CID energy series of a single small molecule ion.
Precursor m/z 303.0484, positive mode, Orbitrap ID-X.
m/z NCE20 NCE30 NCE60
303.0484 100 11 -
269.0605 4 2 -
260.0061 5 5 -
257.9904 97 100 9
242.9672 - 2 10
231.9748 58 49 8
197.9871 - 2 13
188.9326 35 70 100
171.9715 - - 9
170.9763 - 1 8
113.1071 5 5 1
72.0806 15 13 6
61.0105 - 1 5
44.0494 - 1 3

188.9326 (C7H3Cl2S+) becomes the base peak at high energy, while 303.0484 (C13H17Cl2N2S+) holds that role at low energy.
Adduct: [M+H]+
Fragments: 257.9904 C11H10Cl2NS+, 231.9748 C9H8Cl2NS+, 188.9326 C7H3Cl2S+, 72.0806 C4H10N+
Formula: C13H16Cl2N2S
Smiles: N1(C(=S)c2ccc(Cl)c(Cl)c2)CCN(CC)CC1
